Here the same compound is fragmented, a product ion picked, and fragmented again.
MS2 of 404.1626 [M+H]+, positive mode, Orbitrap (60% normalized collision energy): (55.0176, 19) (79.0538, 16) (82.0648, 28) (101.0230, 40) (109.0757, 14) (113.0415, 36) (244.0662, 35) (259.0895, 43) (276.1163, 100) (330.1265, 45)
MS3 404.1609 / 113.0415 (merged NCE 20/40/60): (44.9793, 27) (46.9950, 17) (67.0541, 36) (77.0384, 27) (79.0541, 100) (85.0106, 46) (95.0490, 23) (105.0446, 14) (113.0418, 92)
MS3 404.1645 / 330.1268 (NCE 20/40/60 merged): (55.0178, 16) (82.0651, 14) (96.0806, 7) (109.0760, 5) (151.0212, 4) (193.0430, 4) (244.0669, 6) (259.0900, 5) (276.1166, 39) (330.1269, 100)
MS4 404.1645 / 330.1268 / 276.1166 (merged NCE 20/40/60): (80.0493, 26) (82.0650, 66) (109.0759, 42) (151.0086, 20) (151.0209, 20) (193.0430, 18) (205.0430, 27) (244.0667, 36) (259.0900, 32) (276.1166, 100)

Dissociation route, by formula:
C20H26N3O4S+, minus C3H6O2 gives C17H20N3O2S+, minus C3H2O gives C14H18N3OS+
1. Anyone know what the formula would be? C20H25N3O4S
2. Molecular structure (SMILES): C1CC(c2nnc(-c3ccccc3OC)s2)CCN1C(=O)CCC(=O)OCC
